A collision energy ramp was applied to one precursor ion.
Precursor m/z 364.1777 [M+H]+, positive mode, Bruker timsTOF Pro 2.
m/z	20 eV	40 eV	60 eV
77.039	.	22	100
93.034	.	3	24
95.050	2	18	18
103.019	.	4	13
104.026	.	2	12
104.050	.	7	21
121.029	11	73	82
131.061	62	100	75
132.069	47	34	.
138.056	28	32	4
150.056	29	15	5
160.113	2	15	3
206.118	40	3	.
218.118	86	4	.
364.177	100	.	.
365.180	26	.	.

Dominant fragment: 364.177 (C20H22N5O2+) at low energy, 77.039 (C6H5+) at high energy.
fragments: 218.118 C13H16NO2+, 206.118 C12H16NO2+, 160.113 C11H14N+, 150.056 C8H8NO2+, 138.056 C7H8NO2+, 121.029 C7H5O2+, 104.050 C7H6N+, 103.019 C7H3O+
formula: C20H21N5O2
smiles: O=C(NC1CCCC1)c1ccc(OCc2nnnn2-c2ccccc2)cc1
